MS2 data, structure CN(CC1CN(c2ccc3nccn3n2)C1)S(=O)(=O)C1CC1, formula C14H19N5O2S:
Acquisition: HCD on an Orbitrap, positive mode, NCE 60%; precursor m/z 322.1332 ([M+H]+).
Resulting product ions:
intense (> 30 %): 147.0665 [C7H7N4+] / 159.0665 [C8H7N4+] / 173.0823 [C9H9N4+] | moderate (5–30 %): 70.0650 [C4H8N+] / 158.0712 [C9H8N3+] | faint (≤ 5 %): 41.0386 [C3H5+] / 44.0495 [C2H6N+] / 118.0399 [C6H4N3+] / 120.0558 [C6H6N3+] / 146.0713 [C8H8N3+] / 174.0901 [C9H10N4+] / 185.0826 [C10H9N4+]
